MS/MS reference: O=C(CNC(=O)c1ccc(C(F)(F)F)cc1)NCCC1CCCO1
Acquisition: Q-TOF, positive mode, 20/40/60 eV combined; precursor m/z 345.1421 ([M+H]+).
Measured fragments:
{81.0702 0.126 C6H9+ | 99.0806 0.045 C6H11O+ | 116.1075 0.772 C6H14NO+ | 145.0265 0.391 C7H4F3+ | 173.0214 1.000 C8H4F3O+ | 202.0480 0.074 C9H7F3NO+ | 230.0426 0.095 C10H7F3NO2+ | 345.1425 0.107 C16H20F3N2O3+}
